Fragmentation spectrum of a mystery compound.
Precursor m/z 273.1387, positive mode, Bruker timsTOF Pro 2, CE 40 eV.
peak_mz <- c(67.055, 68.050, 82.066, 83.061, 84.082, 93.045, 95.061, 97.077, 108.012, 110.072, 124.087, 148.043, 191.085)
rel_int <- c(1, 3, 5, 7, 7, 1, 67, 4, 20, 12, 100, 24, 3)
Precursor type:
[M+H]+
Exact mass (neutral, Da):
272.1307
Formula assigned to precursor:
C11H21N4O2S+
Give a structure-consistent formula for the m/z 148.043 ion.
C5H10NO2S+
Mass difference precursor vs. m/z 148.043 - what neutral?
C6H11N3
Q: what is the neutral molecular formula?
C11H20N4O2S
Unsaturation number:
4
Write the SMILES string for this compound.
CC1CCN(S(=O)(=O)N(C)Cc2cnn(C)c2)C1
